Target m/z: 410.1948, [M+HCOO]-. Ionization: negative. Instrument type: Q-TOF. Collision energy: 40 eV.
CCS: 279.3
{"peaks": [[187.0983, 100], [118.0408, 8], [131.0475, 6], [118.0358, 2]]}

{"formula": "C19H23N7O", "smiles": "CC(C1CC1)n1cc(NC(=O)N2CCN(c3ccc(C#N)cn3)CC2)cn1"}
